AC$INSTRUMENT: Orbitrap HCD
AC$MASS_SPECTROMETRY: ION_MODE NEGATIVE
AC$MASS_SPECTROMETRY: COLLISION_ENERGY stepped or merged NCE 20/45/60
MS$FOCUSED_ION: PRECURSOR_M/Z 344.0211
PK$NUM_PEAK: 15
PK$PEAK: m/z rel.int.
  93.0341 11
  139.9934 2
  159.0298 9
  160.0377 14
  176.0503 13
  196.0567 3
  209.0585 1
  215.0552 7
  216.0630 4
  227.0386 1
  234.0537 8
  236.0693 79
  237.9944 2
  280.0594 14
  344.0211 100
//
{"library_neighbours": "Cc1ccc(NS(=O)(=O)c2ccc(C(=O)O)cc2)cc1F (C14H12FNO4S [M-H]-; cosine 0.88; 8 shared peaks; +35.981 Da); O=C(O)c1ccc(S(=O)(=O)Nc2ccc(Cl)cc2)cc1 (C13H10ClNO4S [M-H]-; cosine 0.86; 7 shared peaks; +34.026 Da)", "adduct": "[M-H]-", "formula": "C14H10F3NO4S", "smiles": "O=C(O)c1ccc(S(=O)(=O)Nc2cccc(C(F)(F)F)c2)cc1"}
